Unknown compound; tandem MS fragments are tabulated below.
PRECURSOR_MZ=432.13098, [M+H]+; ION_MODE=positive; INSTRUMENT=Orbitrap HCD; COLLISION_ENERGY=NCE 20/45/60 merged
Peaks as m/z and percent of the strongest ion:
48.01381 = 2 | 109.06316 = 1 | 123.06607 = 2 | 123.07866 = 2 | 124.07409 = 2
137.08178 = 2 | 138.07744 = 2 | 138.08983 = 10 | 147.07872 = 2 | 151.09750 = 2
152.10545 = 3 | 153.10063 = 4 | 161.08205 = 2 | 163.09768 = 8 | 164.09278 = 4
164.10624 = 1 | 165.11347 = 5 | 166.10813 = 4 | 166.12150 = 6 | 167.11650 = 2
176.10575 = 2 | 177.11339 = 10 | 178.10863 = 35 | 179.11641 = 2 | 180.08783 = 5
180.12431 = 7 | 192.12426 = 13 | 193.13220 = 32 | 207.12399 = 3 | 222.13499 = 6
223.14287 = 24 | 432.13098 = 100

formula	C17H20F3N5O3S
smiles	c1cc(C(F)(F)F)cc(S(=O)(=O)Nc2cnc(N3CCOCC3)nc2N(C)C)c1
